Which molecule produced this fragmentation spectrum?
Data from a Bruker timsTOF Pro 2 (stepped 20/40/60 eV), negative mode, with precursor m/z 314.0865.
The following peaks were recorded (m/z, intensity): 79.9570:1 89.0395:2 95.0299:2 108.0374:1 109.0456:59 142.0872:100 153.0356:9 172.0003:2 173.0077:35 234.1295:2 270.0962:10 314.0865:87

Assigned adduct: [M-H]-. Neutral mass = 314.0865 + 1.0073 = 315.0938 Da.
Elemental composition C14H18FNO4S (-0.9 ppm, RDBE 6), picked from 48 formulas within 10 ppm.
Sub-formulas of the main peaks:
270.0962 C13H17FNO2S-, loss of carbon dioxide (CO2)
173.0077 C7H6FO2S-, loss of C7H11NO2
142.0872 C7H12NO2-, loss of C7H5FO2S
109.0456 C7H6F-, loss of C7H11NO4S
Substructure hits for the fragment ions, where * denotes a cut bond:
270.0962 *C1C(C)CCCN1S(=O)(=O)Cc1cccc(F)c1
173.0077 *S(=O)(=O)Cc1cccc(F)c1
142.0872 *N1CCCC(C)C1C(=O)O
109.0456 *Cc1cccc(F)c1
Matched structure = 1-[(3-fluorophenyl)methanesulfonyl]-3-methylpiperidine-2-carboxylic acid, C14H18FNO4S, CC1CCCN(S(=O)(=O)Cc2cccc(F)c2)C1C(=O)O
